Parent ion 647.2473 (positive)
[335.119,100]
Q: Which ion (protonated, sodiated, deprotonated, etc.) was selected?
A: [2M+Na]+
Q: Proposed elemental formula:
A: C15H18F2N2O3
Q: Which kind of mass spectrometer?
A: Bruker timsTOF Pro 2
Q: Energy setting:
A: 60 eV
Q: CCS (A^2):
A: 229.9
